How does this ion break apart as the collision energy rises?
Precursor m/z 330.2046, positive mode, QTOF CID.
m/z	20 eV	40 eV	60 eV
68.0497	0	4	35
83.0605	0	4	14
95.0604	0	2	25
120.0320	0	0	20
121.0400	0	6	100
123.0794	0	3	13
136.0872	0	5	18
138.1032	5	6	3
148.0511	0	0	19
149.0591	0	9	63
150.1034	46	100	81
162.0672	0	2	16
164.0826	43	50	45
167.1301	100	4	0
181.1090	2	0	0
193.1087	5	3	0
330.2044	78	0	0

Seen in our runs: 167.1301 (C8H15N4+) tops the low-energy scan, 121.0400 (C6H5N2O+) tops the high-energy scan.
Ionized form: [M+H]+. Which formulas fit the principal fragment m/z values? 167.1301 C8H15N4+; 164.0826 C8H10N3O+; 162.0672 C8H8N3O+; 150.1034 C8H12N3+; 148.0511 C7H6N3O+; 136.0872 C7H10N3+; 121.0400 C6H5N2O+; 95.0604 C5H7N2+. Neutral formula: C16H23N7O. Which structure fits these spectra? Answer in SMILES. CCc1nc2n(n1)CCCC2NC(=O)Nc1ccc(N(C)C)nc1. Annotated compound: 1-[6-(dimethylamino)pyridin-3-yl]-3-{2-ethyl-5H,6H,7H,8H-[1,2,4]triazolo[1,5-a]pyridin-8-yl}urea.
